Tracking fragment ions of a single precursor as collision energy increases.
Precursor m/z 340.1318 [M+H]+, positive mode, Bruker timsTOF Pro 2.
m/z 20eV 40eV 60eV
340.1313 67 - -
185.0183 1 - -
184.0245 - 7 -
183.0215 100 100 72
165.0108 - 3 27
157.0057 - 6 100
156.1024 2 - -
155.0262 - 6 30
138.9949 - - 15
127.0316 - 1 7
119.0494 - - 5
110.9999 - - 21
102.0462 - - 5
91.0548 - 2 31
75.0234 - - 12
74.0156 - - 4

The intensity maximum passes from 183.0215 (C9H8ClO2+) at low energy to 157.0057 (C7H6ClO2+) at high energy.
Which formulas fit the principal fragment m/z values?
183.0215 C9H8ClO2+; 165.0108 C9H6ClO+; 157.0057 C7H6ClO2+; 155.0262 C8H8ClO+; 138.9949 C7H4ClO+; 110.9999 C6H4Cl+; 91.0548 C7H7+; 75.0234 C6H3+
Chemical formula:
C17H22ClNO4
Name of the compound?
2-{1-[(8-chloro-2,3-dihydro-1,4-benzodioxin-6-yl)methyl]azepan-4-yl}acetic acid
What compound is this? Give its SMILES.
O=C(O)CC1CCCN(Cc2cc(Cl)c3c(c2)OCCO3)CC1
